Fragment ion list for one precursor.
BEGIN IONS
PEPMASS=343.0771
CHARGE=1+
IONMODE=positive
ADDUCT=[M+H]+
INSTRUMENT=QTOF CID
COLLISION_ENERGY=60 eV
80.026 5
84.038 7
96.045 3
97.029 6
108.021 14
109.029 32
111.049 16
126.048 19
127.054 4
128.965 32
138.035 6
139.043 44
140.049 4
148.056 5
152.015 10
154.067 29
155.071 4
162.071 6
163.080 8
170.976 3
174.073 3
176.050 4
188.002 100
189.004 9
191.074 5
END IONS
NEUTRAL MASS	342.0686
FORMULA	C14H15FN2O5S
RDBE	8
GROUPS	amide, methoxy, sulfonamide, benzene ring, furan, aryl fluoride
SMILES	COc1ccc(N(C)C(=O)c2cc(S(N)(=O)=O)oc2C)cc1F
